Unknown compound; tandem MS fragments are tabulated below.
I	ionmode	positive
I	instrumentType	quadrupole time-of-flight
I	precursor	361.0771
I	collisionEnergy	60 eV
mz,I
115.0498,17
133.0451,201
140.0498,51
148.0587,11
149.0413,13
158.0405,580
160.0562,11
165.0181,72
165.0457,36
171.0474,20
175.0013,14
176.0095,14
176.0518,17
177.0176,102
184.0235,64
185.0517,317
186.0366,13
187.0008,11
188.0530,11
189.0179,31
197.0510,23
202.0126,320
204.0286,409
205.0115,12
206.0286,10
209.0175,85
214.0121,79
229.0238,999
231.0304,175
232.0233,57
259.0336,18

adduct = [M+H]+
formula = C16H13FN4O3S
smiles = CNC(=O)NC(=O)COc1ncnc2scc(-c3ccc(F)cc3)c12
